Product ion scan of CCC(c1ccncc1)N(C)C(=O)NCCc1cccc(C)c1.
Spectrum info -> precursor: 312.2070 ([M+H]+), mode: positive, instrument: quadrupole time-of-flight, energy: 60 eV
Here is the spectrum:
70.066|4
72.082|3
77.039|3
80.050|100
91.055|7
92.050|3
93.058|24
105.045|11
106.066|31
107.061|65
108.081|35
117.070|4
118.065|3
119.061|3
119.086|4
120.069|3
120.082|4
121.077|27
135.093|6
149.108|14
